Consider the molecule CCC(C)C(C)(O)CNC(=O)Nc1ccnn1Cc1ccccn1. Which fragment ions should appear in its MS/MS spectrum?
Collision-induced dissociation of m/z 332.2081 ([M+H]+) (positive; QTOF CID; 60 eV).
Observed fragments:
big peaks (> 30 %): 92.050 [C6H6N+]. mid-size peaks (5–30 %): 80.050 [C5H6N+] 107.060 [C6H7N2+] 131.061. small peaks (≤ 5 %): 96.056 [C4H6N3+] 118.053 201.077 [C10H9N4O+].
